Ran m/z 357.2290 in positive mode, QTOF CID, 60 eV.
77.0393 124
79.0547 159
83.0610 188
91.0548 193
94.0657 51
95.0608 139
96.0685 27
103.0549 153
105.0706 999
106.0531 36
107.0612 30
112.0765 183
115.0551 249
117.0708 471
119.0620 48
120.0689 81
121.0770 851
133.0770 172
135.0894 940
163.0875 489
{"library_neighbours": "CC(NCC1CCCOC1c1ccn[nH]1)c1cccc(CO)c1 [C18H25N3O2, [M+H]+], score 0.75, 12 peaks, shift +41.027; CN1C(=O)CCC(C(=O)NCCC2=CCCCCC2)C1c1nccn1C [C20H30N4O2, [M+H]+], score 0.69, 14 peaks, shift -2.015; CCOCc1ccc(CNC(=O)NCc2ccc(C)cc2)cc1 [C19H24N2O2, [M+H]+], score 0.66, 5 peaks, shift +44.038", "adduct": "[M+H]+", "candidate_formulas": "C20H28N4O2 (+1.4 ppm), C17H29FN4O3 (-1.8 ppm), C19H33ClN2O2 (-3.7 ppm), C16H34ClFN2O3 (-6.9 ppm), C15H26F2N8 (-8.8 ppm); 36 CHNOPSFCl formulas within 10 ppm", "formula": "C20H28N4O2", "fragments": "163.0875 C9H11N2O+; 121.0770 C7H9N2+; 117.0708 C9H9+; 115.0551 C9H7+; 112.0765 C6H10NO+; 105.0706 C8H9+; 91.0548 C7H7+; 83.0610 C4H7N2+", "smiles": "CC(NCC1CCC(=O)N(C)C1c1nccn1C)c1cccc(CO)c1"}
